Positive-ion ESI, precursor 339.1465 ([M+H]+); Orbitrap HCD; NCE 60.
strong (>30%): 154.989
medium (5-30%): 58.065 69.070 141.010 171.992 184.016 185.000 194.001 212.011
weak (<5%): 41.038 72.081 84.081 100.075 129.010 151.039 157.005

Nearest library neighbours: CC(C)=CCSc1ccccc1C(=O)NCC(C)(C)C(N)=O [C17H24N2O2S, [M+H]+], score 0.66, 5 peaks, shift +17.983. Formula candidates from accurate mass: C17H23ClN2O3 (-1.5 ppm), C11H18N10OS (+1.9 ppm), C15H27FO3S2 (+1.9 ppm), C18H18F4N2 (-4.1 ppm), C16H20F2N4S (+4.6 ppm); 27 CHNOPSFCl formulas within 5 ppm. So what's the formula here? C17H23ClN2O3. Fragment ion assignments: 184.016 C8H7ClNO2+; 154.989 C7H4ClO2+; 69.070 C5H9+. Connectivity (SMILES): CC(C)N(C(=O)COc1ccc(Cl)cc1C(N)=O)C1CCCC1.
